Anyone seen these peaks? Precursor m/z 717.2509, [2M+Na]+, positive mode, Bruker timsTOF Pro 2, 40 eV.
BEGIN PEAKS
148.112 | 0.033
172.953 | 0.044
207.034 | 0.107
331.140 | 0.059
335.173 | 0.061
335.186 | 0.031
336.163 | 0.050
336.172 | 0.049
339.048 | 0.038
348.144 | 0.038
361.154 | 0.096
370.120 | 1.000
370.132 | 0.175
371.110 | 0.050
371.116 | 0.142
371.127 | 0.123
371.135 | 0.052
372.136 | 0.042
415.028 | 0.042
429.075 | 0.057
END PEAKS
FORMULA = C17H21N3O3S
FRAGMENTS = 148.112 C10H14N+
SMILES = Cc1ccc(C)c(NC(C)C(=O)Nc2cccc(S(N)(=O)=O)c2)c1
